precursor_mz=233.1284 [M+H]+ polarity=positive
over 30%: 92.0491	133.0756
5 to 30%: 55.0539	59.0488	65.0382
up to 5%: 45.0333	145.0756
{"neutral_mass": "232.1212", "candidate_formulas": "C13H16N2O2 (-0.2 ppm), C6H16N8S (-3.2 ppm), C8H17ClN6 (+3.5 ppm)", "formula": "C13H16N2O2", "fragments": "133.0756 C8H9N2+, 65.0382 C5H5+, 59.0488 C3H7O+, 55.0539 C4H7+", "smiles": "c1ccc2nc(C)n(C(C(=O)O)C(C)C)c2c1", "instrument": "Orbitrap ID-X", "collision_energy": "NCE 60"}
